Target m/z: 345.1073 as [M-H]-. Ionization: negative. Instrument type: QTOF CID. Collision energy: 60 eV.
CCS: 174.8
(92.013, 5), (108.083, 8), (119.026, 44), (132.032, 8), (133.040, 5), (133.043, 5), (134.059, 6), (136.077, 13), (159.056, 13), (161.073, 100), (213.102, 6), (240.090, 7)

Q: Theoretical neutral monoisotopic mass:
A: 346.1140
Q: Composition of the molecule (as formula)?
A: C15H17F3N2O4
Q: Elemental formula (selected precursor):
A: C15H16F3N2O4-
Q: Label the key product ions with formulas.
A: 240.090 C14H12N2O2-; 213.102 C13H13N2O-; 159.056 C9H7N2O-; 134.059 C8H8NO-; 133.040 C7H5N2O-; 92.013 C5H2NO-
Q: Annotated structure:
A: C(F)(F)(F)C1CN(C(=O)c2cc(O)nc(C(C)C)c2)CC1C(=O)O
Q: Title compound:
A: (3S,4S)-1-[2-hydroxy-6-(propan-2-yl)pyridine-4-carbonyl]-4-(trifluoromethyl)pyrrolidine-3-carboxylic acid
